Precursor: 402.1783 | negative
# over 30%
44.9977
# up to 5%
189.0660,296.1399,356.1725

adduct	[M+HCOO]-
neutral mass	357.1801
candidate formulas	C18H23N5O3 (0.0 ppm), C17H31Cl2F2N (-0.2 ppm), C15H27ClF3N3O (+1.7 ppm), C14H27F3N3O2P (+2.2 ppm), C16H28N3O4P (-4.6 ppm); 23 CHNOPSFCl formulas within 5 ppm
formula	C18H23N5O3
groups	amide, urea, benzene ring, piperidine
smiles	Cc1noc(C2CCN(C(=O)C(Cc3ccccc3)NC(N)=O)CC2)n1
instrument	Orbitrap ID-X
collision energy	15% (normalized)
